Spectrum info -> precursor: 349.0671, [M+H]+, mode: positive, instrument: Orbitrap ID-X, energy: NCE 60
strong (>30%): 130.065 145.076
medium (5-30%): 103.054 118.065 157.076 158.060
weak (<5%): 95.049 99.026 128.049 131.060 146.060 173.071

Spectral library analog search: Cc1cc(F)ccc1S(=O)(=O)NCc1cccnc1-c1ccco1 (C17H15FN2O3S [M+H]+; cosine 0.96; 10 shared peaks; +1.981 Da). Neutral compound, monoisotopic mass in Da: 348.0602. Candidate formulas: C13H20ClF3OS2 (+0.6 ppm), C16H16N2O3S2 (-1.2 ppm), C16H14ClFN4S (-3.9 ppm); 61 CHNOPSFCl formulas within 5 ppm. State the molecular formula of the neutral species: C16H16N2O3S2. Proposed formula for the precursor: C16H17N2O3S2+. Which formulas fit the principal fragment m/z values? 157.076 C10H9N2+, 145.076 C9H9N2+, 130.065 C9H8N+. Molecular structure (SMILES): CCc1ccc(S(=O)(=O)NCc2cccnc2-c2ccco2)s1.
